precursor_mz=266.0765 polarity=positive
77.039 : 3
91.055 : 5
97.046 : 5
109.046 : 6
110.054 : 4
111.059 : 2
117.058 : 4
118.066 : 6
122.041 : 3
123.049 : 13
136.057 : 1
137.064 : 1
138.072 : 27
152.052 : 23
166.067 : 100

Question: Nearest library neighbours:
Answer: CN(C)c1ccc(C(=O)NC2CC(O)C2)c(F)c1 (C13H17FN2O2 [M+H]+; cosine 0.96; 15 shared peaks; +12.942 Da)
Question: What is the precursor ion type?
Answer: [M+H]+
Question: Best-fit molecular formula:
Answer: C12H12FN3OS
Question: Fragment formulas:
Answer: 138.072 C8H9FN+, 123.049 C7H6FN+, 118.066 C8H8N+, 109.046 C7H6F+, 97.046 C6H6F+
Question: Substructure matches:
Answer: amide; aniline nitrogen; benzene ring; thiazole; aryl fluoride
Question: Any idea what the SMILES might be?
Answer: CN(C)c1ccc(C(=O)Nc2nccs2)cc1F
Question: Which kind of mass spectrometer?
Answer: Bruker timsTOF Pro 2
Question: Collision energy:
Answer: 40 eV
Question: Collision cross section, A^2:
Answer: 158.2
